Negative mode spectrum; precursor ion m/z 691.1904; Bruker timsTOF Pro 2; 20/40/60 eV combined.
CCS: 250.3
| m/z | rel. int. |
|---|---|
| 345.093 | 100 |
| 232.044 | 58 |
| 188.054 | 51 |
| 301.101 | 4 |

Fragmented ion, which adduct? [2M-H]-. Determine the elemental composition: C17H18N2O4S. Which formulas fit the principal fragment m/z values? 188.054 C11H10NS-. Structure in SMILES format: O=C(O)C1COCCN1C(=O)c1csc(CCc2ccccc2)n1.
